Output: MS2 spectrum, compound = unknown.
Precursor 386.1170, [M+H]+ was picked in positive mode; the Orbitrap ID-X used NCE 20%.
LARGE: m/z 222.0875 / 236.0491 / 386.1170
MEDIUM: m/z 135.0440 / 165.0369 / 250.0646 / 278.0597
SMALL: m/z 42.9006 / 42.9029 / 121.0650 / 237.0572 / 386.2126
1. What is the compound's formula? C19H19N3O4S
2. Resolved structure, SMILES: COc1ccc(C(=O)CSc2c(C)cnc3c2c(=O)n(C)c(=O)n3C)cc1
